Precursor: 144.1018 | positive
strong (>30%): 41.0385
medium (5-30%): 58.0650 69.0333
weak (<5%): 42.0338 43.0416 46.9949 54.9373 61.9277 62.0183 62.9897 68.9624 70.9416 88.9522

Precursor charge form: [M+H]+. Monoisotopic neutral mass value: 143.0946. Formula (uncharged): C7H13NO2. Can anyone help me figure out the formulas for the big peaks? 69.0333 C4H5O+, 58.0650 C3H8N+, 41.0385 C3H5+. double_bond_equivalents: 2. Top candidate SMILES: C=C(C)C(=O)NCC(C)O. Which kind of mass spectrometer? Orbitrap ID-X. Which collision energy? 60% (normalized).
